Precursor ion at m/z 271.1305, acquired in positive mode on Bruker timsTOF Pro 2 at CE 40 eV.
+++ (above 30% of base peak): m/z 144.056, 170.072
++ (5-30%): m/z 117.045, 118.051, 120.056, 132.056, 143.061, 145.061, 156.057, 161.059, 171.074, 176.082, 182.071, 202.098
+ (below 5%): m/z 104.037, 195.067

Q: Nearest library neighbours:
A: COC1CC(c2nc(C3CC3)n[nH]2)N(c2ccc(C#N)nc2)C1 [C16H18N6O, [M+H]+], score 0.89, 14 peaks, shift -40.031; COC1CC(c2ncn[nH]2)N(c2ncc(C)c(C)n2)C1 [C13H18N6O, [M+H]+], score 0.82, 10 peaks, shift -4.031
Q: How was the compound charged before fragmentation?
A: [M+H]+
Q: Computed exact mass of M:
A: 270.1229
Q: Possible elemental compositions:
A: C15H17F3O (+0.3 ppm), C13H14N6O (+1.2 ppm), C9H19FN2O6 (+1.9 ppm), C13H22N2S2 (+2.9 ppm), C10H15FN6O2 (-3.1 ppm); 25 CHNOPSFCl formulas within 10 ppm
Q: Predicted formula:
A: C13H14N6O
Q: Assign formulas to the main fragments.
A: 202.098 C11H12N3O+, 176.082 C9H10N3O+, 170.072 C10H8N3+, 144.056 C8H6N3+, 143.061 C9H7N2+, 132.056 C7H6N3+, 120.056 C6H6N3+, 117.045 C7H5N2+
Q: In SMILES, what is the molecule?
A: COC1CC(c2ncn[nH]2)N(c2ccc(C#N)nc2)C1
